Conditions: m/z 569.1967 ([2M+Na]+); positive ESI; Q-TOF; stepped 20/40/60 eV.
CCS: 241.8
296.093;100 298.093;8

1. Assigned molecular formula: C12H19NO4S
2. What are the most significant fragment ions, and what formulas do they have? 296.093 C12H19NNaO4S+
